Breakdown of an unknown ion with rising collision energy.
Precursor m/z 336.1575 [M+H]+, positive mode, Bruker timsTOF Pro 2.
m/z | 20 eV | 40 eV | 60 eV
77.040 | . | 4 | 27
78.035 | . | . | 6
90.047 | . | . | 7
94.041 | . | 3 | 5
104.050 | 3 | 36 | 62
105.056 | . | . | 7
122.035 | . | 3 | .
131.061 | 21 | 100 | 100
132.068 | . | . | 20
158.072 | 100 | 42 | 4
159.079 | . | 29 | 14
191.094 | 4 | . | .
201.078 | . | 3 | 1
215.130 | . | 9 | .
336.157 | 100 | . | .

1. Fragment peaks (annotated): 159.079 C11H11O+, 158.072 C9H8N3+, 77.040 C6H5+
2. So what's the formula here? C17H17N7O
3. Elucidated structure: c1ncnn1-c1ccc(CN(C(=O)c2nccnc2N)C2CC2)cc1
